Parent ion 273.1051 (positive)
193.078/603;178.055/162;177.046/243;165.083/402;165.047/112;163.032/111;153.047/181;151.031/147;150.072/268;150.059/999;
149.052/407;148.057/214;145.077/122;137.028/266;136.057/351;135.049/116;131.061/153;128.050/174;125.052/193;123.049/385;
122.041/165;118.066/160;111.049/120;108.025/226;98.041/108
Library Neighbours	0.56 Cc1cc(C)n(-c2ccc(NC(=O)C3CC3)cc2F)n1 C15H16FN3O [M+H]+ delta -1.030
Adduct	[M+H]+
Neutral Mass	272.0972
Formula	C12H14F2N2O3
Precursor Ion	C12H15F2N2O3+
Smiles	FC(C)(C)C(=O)Nc1ccc(NC(=O)OC)c(F)c1
Instrument	Bruker timsTOF Pro 2
Collision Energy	60 eV
Ccs	161.5
